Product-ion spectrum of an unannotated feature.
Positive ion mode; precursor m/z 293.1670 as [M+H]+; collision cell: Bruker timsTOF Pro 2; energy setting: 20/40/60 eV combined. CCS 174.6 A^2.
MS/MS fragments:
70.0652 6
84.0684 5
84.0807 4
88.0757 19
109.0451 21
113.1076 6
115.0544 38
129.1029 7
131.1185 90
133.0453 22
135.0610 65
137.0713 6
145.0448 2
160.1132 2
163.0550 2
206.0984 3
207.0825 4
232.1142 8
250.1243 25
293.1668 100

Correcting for [M+H]+, the parent compound comes out at 293.1670 - 1.0073 = 292.1597 Da.
For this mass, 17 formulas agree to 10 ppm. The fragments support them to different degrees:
C16H21FN2O2 +3.5 ppm, 99%
C19H20N2O +7.4 ppm, 63%
C9H18F2N8O +8.8 ppm, 61%
The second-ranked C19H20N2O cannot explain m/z 135.0610, whereas C16H21FN2O2 assigns it as C9H8F+.
Fragment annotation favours C16H21FN2O2, with a +3.5 ppm error and RDBE of 7.
Explained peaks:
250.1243 C14H17FNO2+, loss of C2H5N
135.0610 C9H8F+, loss of C7H14N2O2
133.0453 C9H6F+, loss of C7H16N2O2
131.1185 C6H15N2O+, loss of C10H7FO
115.0544 C9H7+, loss of C7H15FN2O2
109.0451 C7H6F+, loss of C9H16N2O2; fluorobenzyl
88.0757 C4H10NO+, loss of C12H12FNO
Suggested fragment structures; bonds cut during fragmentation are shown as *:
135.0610 *CC=Cc1cccc(F)c1
133.0453 *CC=Cc1cccc(F)c1
131.1185 *N1CCN(CCO)CC1
115.0544 *CC=Cc1cccc(*)c1
We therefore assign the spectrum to O=C(CC=Cc1cccc(F)c1)N1CCN(CCO)CC1, a compound of formula C16H21FN2O2.
